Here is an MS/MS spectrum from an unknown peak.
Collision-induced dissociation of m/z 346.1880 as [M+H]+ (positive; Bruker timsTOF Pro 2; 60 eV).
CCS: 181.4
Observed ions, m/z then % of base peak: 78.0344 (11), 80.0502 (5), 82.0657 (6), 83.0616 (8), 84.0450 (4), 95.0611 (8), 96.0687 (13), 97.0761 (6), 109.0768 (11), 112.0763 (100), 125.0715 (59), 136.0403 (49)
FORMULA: C17H23N5O3
SMILES: COc1ncccc1C(=O)NCC1OCCN(C)C1c1cncn1C
